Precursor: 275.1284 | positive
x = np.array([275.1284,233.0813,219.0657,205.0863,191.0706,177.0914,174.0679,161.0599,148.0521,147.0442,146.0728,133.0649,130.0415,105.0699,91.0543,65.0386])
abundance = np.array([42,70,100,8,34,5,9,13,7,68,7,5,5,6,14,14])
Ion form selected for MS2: [M+H]+
Formula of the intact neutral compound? C16H18O4
Classify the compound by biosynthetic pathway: Shikimates and Phenylpropanoids / Coumarins
Which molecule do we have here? Rutacultin
Which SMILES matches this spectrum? c1(C(C)(C)C=C)cc2cc(OC)c(OC)cc2oc1=O
Which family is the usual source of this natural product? Rutaceae
MS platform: Orbitrap ID-X, MSn scans merged into one pseudo-MS2
CE: NCE 20/30/40/60 merged
